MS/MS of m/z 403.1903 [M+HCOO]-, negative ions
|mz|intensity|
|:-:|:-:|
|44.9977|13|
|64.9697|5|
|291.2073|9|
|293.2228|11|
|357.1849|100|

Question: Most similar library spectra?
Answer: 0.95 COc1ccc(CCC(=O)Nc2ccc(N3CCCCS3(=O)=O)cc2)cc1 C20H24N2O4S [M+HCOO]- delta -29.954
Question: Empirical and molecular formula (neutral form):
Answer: C17H30N2O4S
Question: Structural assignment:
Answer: CC(=O)N1CC2(C1)C(C(=O)NC(C)(C)CC(C)(C)C)CCS2(=O)=O
Question: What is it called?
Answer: 2-acetyl-5,5-dioxo-N-(2,4,4-trimethylpentan-2-yl)-5lambda6-thia-2-azaspiro[3.4]octane-8-carboxamide
Question: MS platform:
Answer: Orbitrap ID-X
Question: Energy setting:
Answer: NCE 20%
